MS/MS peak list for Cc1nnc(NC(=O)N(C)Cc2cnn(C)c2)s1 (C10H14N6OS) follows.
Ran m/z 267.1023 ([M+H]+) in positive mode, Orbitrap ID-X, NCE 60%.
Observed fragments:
strong (>30%): 95.0601 [C5H7N2+]
medium (5-30%): 42.0337 [C2H4N+] 54.0336 [C3H4N+]
weak (<5%): 68.0492 142.0068 [C4H4N3OS+]
